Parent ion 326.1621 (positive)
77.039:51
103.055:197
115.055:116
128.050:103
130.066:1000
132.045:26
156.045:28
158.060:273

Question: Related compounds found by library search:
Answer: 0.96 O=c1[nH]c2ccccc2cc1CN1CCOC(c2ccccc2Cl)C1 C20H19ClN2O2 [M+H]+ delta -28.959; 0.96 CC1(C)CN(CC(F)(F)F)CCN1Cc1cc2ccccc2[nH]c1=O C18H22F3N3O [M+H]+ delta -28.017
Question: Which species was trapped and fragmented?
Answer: [M+H]+
Question: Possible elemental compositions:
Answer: C14H28FNO2S2 (+0.8 ppm), C15H24N3O3P (-2.2 ppm), C17H19N5O2 (+2.9 ppm), C12H20ClN9 (+5.5 ppm); 30 CHNOPSFCl formulas within 10 ppm
Question: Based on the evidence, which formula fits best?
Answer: C17H19N5O2
Question: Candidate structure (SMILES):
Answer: COC1CC(c2ncn[nH]2)N(Cc2cc3ccccc3[nH]c2=O)C1
Question: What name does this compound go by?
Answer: 3-{[(2S,4R)-4-methoxy-2-(1H-1,2,4-triazol-5-yl)pyrrolidin-1-yl]methyl}-1,2-dihydroquinolin-2-one
Question: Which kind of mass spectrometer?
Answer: Bruker timsTOF Pro 2
Question: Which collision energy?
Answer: 60 eV
Question: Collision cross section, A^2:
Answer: 175.4
